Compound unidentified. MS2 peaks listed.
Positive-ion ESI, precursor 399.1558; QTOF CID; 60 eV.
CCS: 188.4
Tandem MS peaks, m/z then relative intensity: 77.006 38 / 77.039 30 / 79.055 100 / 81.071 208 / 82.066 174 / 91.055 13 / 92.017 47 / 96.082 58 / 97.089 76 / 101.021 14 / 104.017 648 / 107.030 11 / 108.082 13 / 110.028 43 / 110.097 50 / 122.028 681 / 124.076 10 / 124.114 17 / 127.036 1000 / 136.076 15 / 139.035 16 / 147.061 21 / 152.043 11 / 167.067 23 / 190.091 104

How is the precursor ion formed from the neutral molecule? [M+H]+
Give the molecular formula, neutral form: C19H24F2N2O3S
Tentative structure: O=C(NCC1CC1c1c(F)cccc1F)N1CCC2(CCC2)S(=O)(=O)CC1
